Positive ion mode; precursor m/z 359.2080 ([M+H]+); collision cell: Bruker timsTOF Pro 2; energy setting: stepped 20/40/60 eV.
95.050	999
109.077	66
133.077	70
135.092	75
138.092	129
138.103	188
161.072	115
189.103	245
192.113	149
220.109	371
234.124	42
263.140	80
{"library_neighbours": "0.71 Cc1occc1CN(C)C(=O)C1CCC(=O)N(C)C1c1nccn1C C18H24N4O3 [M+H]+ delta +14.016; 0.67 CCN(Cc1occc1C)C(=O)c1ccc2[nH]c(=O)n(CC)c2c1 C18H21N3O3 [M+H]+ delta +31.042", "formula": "C19H26N4O3", "smiles": "CCN(Cc1occc1C)C(=O)C1CC(=O)N(C)C1c1cnn(C)c1C"}
